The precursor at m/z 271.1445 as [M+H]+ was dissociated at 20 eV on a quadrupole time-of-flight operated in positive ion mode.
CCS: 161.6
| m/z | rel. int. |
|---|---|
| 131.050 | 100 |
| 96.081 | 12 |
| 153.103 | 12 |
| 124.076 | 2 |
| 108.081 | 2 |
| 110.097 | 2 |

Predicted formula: C16H18N2O2. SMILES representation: CCC(C#N)(CC)C(=O)NCc1cccc2occc12.
